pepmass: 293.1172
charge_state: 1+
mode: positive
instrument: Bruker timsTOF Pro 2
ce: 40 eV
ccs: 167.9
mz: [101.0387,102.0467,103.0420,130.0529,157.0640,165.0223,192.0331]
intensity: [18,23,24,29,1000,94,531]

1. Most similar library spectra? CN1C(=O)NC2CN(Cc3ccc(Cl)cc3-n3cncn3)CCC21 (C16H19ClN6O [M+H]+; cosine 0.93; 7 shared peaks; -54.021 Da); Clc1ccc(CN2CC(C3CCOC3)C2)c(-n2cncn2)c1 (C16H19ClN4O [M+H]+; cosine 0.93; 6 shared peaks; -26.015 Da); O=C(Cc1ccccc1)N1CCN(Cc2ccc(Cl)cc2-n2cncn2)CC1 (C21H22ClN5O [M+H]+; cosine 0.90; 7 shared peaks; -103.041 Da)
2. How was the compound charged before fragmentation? [M+H]+
3. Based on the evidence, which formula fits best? C14H17ClN4O
4. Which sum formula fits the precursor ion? C14H18ClN4O+
5. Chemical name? 1-{5-chloro-2-[(3-ethoxyazetidin-1-yl)methyl]phenyl}-1H-1,2,4-triazole
6. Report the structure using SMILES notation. CCOC1CN(Cc2ccc(Cl)cc2-n2cncn2)C1
